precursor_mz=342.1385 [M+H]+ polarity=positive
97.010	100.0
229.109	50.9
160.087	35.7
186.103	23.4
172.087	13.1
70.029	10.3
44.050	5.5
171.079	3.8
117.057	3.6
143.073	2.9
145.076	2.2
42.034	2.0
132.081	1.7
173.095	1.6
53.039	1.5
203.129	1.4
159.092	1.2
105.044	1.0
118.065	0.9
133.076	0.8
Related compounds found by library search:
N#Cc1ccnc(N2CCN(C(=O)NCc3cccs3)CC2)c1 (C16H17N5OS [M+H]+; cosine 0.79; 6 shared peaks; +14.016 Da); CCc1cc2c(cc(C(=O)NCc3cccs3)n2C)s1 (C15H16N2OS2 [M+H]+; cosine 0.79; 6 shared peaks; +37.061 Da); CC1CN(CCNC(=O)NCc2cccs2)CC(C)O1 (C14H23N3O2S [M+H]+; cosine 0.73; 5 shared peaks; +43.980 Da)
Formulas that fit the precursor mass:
C18H25Cl2NO (-0.3 ppm), C17H19N5OS (+0.6 ppm), C13H24FNO6S (+1.1 ppm), C12H19F4N5S (+4.4 ppm), C16H24ClN3OS (-4.8 ppm); 26 CHNOPSFCl formulas within 5 ppm
Provide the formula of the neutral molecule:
C17H19N5OS
Translate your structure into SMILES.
Cc1cc(-c2cccnc2)nn1CCNC(=O)NCc1cccs1
Instrument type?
Orbitrap ID-X
Collision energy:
NCE 60
